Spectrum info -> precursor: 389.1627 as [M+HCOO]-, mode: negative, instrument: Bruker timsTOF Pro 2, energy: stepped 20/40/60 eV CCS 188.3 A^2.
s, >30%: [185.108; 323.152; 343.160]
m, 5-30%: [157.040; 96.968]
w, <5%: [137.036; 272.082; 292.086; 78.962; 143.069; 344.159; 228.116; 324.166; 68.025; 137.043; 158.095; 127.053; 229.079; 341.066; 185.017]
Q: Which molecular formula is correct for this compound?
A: C18H21FN4O2
Q: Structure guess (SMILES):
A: Cc1ccc(C)c(-n2ncc(C(=O)N3CC(F)CC3C(N)=O)c2C)c1
